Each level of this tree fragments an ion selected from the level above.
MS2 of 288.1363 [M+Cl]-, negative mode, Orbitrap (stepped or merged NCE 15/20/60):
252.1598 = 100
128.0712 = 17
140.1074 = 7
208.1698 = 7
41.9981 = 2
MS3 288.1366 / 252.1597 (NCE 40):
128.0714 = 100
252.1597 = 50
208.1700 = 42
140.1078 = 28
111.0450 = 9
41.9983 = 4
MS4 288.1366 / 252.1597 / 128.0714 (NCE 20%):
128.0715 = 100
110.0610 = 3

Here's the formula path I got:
C14H23ClNO3-, minus ClH gives C14H22NO3-, minus C8H12O gives C6H10NO2-
1. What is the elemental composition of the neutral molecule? C14H23NO3
2. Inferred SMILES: O=C(O)C1CCC(NC(=O)C2CCCCCC2)C1
